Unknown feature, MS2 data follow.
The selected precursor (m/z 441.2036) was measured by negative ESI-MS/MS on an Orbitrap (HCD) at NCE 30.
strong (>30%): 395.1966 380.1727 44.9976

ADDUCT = [M+HCOO]-
FORMULA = C23H28N2O4
GROUPS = amide; lactam; methoxy; benzene ring
SMILES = CCCCOc1ccc(C(=O)Nc2ccc(OC)c(N3CCCCC3=O)c2)cc1
